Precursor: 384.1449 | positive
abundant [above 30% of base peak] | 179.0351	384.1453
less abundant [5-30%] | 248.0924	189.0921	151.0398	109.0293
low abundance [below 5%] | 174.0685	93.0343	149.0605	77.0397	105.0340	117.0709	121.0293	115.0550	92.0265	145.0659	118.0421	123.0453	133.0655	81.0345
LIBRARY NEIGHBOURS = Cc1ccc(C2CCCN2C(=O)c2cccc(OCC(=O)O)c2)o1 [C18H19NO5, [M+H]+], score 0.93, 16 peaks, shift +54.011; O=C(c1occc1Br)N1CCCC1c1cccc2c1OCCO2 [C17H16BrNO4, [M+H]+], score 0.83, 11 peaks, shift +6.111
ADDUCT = [M+H]+
FORMULA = C21H21NO6
FRAGMENTS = 248.0924 C13H14NO4+, 189.0921 C12H13O2+, 179.0351 C9H7O4+, 151.0398 C8H7O3+, 109.0293 C6H5O2+
DIAGNOSTIC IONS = 105.0340 = benzoyl; 77.0397 = phenyl
SMILES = c12cccc(C3CCCN3C(=O)c3cccc(OCC(=O)O)c3)c1OCCO2
INSTRUMENT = Bruker timsTOF Pro 2
COLLISION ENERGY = stepped 20/40/60 eV
CCS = 182.5
